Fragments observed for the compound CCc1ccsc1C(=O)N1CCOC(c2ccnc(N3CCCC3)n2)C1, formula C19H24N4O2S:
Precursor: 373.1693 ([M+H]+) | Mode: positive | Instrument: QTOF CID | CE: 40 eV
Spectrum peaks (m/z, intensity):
<Mz>97.0113 111.0271 139.0221 141.0185 150.0671 182.0642 184.0613 190.0979 192.1138</Mz>
<intensity>0.025 0.054 1.000 0.053 0.094 0.561 0.038 0.026 0.449</intensity>
<ann>"C5H5S+" "C6H7S+" "C7H7OS+" "" "C7H8N3O+" "C9H12NOS+" "" "C10H12N3O+" "C10H14N3O+"</ann>
CCS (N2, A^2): 188.5
